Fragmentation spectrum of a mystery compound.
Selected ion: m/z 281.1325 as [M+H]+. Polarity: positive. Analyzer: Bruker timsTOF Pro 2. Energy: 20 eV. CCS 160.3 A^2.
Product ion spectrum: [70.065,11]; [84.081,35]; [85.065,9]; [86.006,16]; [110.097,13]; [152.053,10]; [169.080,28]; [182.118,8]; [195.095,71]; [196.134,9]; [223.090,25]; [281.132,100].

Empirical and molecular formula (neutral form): C14H20N2O2S. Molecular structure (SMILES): C=CCOC(C)C(=O)N1CCCCC1c1nccs1. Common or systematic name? 2-(prop-2-en-1-yloxy)-1-[2-(1,3-thiazol-2-yl)piperidin-1-yl]propan-1-one.
